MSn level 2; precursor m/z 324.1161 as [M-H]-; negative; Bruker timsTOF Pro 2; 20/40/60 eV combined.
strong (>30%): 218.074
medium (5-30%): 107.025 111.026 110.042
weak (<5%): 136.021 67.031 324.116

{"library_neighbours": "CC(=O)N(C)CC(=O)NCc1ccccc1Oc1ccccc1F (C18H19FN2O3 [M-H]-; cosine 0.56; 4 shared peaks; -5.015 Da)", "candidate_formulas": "C20H20ClNO (+0.1 ppm), C18H16FN3O2 (+2.2 ppm), C18H19N3OS (-4.6 ppm), C15H17F6N (-9.7 ppm); 46 CHNOPSFCl formulas within 10 ppm", "formula": "C18H16FN3O2", "smiles": "O=C(Cn1ccnc1)NCc1ccccc1Oc1ccccc1F"}
